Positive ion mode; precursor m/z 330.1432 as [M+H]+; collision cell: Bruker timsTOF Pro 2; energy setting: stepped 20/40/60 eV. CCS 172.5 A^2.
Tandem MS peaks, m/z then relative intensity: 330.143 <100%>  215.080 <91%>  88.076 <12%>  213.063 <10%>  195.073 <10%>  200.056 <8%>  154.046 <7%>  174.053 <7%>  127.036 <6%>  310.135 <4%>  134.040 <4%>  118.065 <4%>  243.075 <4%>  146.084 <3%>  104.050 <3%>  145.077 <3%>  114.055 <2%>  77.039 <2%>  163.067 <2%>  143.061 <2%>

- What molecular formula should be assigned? C15H18F3N3O2
- Assigned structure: n1c(C)nc2c(c1C(F)(F)F)CC(C(=O)N1CCOCC1)CC2
